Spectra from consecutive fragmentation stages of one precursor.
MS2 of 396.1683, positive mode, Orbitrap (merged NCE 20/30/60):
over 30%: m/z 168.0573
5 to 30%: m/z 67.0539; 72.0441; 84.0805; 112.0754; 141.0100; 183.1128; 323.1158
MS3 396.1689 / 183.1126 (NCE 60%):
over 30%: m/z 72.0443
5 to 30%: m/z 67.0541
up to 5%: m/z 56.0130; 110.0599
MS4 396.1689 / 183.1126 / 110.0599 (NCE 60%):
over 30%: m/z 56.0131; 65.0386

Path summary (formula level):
C19H27ClN3O4+, minus C10H12ClNO2 gives C9H15N2O2+, minus C3H7NO gives C6H8NO+
Ion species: [M+H]+. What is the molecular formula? C19H26ClN3O4. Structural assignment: CCC(NC(=O)C1CCN(C(=O)N(C)C)CC1)(C(=O)O)c1ccc(Cl)cc1.
